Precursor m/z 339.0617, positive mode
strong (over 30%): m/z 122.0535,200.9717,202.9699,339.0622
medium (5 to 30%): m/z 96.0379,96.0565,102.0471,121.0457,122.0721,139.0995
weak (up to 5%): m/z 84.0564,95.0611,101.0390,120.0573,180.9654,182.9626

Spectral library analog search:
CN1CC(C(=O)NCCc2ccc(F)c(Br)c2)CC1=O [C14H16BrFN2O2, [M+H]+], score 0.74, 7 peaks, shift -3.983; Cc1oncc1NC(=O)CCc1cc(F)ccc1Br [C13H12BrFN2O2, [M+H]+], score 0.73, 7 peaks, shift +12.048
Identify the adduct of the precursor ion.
[M+H]+
Identify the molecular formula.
C14H16BrFN4
Output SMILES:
CC(NC1CCc2ncnn2C1)c1ccc(Br)cc1F
Which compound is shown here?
N-[1-(4-bromo-2-fluorophenyl)ethyl]-5H,6H,7H,8H-[1,2,4]triazolo[1,5-a]pyridin-6-amine
Instrument:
Bruker timsTOF Pro 2
Collision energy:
stepped 20/40/60 eV
CCS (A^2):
169.7
